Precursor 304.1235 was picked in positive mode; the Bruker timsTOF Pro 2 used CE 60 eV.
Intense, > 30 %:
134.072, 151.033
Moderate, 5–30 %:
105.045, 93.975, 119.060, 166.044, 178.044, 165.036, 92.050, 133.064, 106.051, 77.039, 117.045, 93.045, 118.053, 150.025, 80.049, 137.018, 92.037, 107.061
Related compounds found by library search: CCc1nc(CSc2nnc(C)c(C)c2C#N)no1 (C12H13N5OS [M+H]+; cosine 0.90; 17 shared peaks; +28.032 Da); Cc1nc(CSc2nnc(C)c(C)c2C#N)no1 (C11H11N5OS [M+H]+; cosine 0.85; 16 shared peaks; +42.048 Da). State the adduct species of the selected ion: [M+H]+. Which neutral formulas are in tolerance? C14H17N5OS (+2.8 ppm), C10H17N5O6 (-5.5 ppm), C15H18N3O2P (+8.4 ppm); 34 CHNOPSFCl formulas within 10 ppm. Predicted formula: C14H17N5OS. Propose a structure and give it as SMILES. CCCCc1nc(CSc2nnc(C)c(C)c2C#N)no1.
